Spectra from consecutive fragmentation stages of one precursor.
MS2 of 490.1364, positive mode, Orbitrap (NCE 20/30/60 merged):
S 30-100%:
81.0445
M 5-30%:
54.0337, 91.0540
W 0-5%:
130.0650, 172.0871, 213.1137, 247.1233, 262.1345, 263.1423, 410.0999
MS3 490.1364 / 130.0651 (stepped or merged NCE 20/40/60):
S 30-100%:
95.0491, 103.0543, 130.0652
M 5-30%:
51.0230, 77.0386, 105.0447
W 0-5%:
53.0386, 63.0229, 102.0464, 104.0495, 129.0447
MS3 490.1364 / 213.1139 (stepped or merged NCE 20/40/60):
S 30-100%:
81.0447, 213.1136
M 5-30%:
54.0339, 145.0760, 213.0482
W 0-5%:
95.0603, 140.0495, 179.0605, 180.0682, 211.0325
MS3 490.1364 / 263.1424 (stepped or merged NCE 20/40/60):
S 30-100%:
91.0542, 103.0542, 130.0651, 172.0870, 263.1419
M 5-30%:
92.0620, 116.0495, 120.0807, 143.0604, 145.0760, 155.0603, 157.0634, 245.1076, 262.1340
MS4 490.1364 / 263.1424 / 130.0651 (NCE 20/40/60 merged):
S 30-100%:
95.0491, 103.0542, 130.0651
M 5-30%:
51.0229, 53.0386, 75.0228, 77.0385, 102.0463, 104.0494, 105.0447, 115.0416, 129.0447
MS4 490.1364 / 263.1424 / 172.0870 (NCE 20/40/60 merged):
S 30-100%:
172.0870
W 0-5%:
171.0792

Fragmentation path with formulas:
C25H24N5O2S2+, minus C16H16N4O2S2 gives C9H8N+
C25H24N5O2S2+, minus C13H11NO2S2 gives C12H13N4+
{"adduct": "[M+H]+", "formula": "C25H23N5O2S2", "class": "1,4-benzodiazepines", "smiles": "N#Cc1ccc2c(c1)CN(S(=O)(=O)c1cccs1)C(Cc1ccccc1)CN2Cc1cnc[nH]1"}
